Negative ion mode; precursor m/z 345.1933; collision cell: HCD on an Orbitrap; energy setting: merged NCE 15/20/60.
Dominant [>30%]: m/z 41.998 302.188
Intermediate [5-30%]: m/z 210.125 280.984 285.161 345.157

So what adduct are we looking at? [M-H]-. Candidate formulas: C18H26N4O3 (+0.2 ppm), C10H28ClFN8O2 (-0.6 ppm), C15H30ClF3N2O (+2.0 ppm), C13H26F4N4O2 (+4.0 ppm); 16 CHNOPSFCl formulas within 5 ppm. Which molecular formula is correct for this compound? C18H26N4O3. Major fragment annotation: 302.188 C17H24N3O2-, 285.161 C17H21N2O2-, 41.998 CNO-. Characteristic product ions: 41.998 = cyanate. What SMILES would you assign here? C1CC2COC(CNC(=O)C(Cc3ccccc3)NC(N)=O)CN2C1.
